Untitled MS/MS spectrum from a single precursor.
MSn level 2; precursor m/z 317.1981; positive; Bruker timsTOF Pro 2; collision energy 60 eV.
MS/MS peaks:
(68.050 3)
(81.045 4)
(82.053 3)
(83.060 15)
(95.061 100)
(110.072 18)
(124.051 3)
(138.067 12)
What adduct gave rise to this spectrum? [M+H]+. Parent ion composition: C17H25N4O2+. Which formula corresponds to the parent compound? C17H24N4O2. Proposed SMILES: CC(C)c1ccccc1OCCNC(=O)NCc1ccnn1C.
